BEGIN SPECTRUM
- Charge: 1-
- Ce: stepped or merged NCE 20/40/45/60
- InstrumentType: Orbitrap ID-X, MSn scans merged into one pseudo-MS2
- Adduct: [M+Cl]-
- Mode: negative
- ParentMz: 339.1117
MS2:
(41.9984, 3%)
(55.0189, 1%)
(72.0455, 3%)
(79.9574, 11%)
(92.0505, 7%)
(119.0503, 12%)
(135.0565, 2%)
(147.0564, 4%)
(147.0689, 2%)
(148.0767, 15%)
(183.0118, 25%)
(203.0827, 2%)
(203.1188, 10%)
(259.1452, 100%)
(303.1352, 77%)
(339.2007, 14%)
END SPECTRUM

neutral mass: 304.1423
candidate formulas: C16H20N2O4 (0.0 ppm), C13H24ClF3O2 (+2.0 ppm), C13H21FN2O5 (-3.8 ppm); 15 CHNOPSFCl formulas within 5 ppm
formula: C16H20N2O4
fragments: 303.1352 C16H19N2O4-; 259.1452 C15H19N2O2-; 203.1188 C12H15N2O-; 148.0767 C9H10NO-; 147.0564 C8H7N2O-; 119.0503 C8H7O-; 92.0505 C6H6N-; 72.0455 C3H6NO-
neutral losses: ClH (hydrogen chloride) to 303.1352
rdbe: 8
smiles: C1CC(C(=O)O)CN(C(=O)c2cccc(NC(=O)CC)c2)C1
name: 1-[3-(propionylamino)benzoyl]piperidine-3-carboxylic acid
